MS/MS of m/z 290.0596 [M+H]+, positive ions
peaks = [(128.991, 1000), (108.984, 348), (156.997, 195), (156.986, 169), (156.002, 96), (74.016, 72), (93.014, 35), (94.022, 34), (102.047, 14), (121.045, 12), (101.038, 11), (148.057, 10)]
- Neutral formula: C12H13ClFNO4
- SMILES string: CC(COC)(NC(=O)c1ccc(Cl)c(F)c1)C(=O)O
- Which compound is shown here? 2-[(4-chloro-3-fluorophenyl)formamido]-3-methoxy-2-methylpropanoic acid
- MS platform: Bruker timsTOF Pro 2
- CE: 60 eV
- CCS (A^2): 160.8
